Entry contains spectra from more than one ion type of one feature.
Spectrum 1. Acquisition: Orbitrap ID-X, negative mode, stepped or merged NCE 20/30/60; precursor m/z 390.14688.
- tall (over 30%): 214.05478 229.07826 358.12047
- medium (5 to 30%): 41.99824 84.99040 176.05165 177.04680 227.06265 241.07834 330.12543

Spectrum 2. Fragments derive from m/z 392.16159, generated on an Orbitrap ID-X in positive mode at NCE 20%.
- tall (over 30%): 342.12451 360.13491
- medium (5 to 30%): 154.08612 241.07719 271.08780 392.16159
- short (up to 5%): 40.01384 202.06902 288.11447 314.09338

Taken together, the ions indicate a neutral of 391.1542 from 390.14688 as [M-H]-; 391.1543 from 392.16159 as [M+H]+.
1. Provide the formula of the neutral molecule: C19H22FN3O5
2. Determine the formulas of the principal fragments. from the [M+H]+ precursor, 360.13491 C18H19FN3O4+, 342.12451 C18H17FN3O3+, 271.08780 C15H12FN2O2+, 241.07719 C14H10FN2O+, 154.08612 C8H12NO2+
3. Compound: METHYL 4-{[1-(ETHOXYCARBONYL)PIPERIDIN-4-YL]AMINO}-6-FLUORO-2-OXO-1,2-DIHYDROQUINOLINE-3-CARBOXYLATE
4. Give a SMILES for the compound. CCOC(=O)N1CCC(Nc2c(C(=O)OC)c(=O)[nH]c3ccc(F)cc23)CC1
